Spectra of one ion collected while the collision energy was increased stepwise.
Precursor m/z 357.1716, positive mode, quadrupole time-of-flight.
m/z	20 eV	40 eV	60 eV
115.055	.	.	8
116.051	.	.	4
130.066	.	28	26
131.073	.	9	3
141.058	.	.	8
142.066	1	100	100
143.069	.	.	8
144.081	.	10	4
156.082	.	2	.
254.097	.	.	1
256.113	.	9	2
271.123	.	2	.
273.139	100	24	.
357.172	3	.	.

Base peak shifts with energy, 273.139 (C19H17N2+) first, then 142.066 (C10H8N+) at the top of the ramp.
State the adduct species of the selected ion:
[M+H]+
Best-fit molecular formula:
C22H20N4O
Which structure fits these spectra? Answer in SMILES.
Cc1nnc(C2Cc3ccccc3CN2Cc2cccc3cccnc23)o1
